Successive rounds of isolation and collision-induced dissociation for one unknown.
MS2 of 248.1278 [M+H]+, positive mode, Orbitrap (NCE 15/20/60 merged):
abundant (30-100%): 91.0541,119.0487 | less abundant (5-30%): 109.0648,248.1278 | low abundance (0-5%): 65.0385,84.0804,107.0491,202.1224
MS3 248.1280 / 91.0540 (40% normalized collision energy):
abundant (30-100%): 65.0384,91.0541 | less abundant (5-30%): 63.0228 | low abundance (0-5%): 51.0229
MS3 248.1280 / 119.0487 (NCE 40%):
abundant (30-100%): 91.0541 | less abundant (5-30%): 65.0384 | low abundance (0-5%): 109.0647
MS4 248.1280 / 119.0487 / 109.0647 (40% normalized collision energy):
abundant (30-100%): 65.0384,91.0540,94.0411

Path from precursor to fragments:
C14H18NO3+, minus C7H11NO3 gives C7H7+
C14H18NO3+, minus C6H11NO2 gives C8H7O+
What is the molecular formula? C14H17NO3. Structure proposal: Cc1ccccc1C(=O)N1CCCCC1C(=O)O. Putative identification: 1-(2-METHYLBENZOYL)PIPERIDINE-2-CARBOXYLIC ACID.
